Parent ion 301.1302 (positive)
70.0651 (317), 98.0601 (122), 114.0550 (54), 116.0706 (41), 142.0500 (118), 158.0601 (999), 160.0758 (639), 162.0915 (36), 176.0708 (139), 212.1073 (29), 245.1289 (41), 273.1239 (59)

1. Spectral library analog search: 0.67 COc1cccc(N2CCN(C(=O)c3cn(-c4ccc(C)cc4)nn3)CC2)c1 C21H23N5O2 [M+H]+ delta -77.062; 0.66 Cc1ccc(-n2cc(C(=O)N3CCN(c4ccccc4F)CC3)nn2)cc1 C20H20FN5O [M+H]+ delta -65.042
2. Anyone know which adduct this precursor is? [M+H]+
3. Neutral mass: 300.1222
4. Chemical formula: C15H16N4O3
5. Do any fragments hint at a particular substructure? 70.0651 = pyrrolinium (proline/pyrrolidine immonium)
6. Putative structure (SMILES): Cc1cccc(-n2cc(C(=O)N3CCC(C(=O)O)C3)nn2)c1
7. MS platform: Orbitrap ID-X
8. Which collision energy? 20% (normalized)
